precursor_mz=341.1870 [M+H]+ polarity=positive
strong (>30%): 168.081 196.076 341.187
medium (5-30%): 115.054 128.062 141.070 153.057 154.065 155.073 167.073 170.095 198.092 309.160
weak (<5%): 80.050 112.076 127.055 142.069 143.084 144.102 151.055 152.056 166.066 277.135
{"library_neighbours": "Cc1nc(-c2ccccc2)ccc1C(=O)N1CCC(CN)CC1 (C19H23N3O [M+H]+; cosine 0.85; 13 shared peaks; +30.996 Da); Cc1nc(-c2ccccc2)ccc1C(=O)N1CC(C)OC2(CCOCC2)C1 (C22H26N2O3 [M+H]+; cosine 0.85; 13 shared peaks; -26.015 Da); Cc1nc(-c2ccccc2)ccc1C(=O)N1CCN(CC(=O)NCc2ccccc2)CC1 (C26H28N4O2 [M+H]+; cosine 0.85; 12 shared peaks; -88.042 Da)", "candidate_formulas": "C20H24N2O3 (+3.0 ppm), C16H28F3O2P (+5.4 ppm), C15H25ClN6O (+5.5 ppm), C15H33ClN2S2 (+6.9 ppm), C13H29N2O6P (+10.0 ppm); 41 CHNOPSFCl formulas within 10 ppm", "formula": "C20H24N2O3", "smiles": "COCC1CC(OC)CN1C(=O)c1cncc(-c2cccc(C)c2)c1", "instrument": "Bruker timsTOF Pro 2", "collision_energy": "stepped 20/40/60 eV", "ccs": "188.4"}
